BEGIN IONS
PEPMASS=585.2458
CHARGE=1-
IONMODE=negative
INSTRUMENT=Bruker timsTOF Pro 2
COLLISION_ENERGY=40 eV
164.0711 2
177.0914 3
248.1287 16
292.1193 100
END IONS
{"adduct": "[2M-H]-", "formula": "C15H19NO5", "smiles": "c1ccc(C(=O)NC(C)C(=O)O)cc1OCC1CCCO1"}
